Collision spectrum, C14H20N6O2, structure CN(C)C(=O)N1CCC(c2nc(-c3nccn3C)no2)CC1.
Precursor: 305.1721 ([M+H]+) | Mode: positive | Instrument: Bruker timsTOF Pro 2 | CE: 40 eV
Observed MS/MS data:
- m/z 123.067, Int. 100
- m/z 72.045, Int. 80
- m/z 138.055, Int. 70
- m/z 110.062, Int. 50
- m/z 135.067, Int. 50
- m/z 121.051, Int. 50
- m/z 178.073, Int. 49
- m/z 67.055, Int. 29
